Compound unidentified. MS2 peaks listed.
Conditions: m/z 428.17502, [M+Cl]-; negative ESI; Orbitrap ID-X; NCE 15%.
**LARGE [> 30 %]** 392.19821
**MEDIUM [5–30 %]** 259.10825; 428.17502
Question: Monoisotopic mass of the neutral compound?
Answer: 393.2052
Question: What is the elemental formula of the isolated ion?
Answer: C23H27ClN3O3-
Question: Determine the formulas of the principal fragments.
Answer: 392.19821 C23H26N3O3-, 259.10825 C14H15N2O3-
Question: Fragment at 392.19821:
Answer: C23H26N3O3-
Question: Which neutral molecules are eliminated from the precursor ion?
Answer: ClH (hydrogen chloride) to 392.19821
Question: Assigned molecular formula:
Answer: C23H27N3O3
Question: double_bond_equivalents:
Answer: 12
Question: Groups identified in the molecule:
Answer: amide; lactam; benzene ring
Question: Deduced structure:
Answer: CCc1ccccc1N1CC(C(=O)Nc2ccc(CC(=O)N(C)C)cc2)CC1=O
Question: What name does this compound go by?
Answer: N-{4-[(dimethylcarbamoyl)methyl]phenyl}-1-(2-ethylphenyl)-5-oxopyrrolidine-3-carboxamide
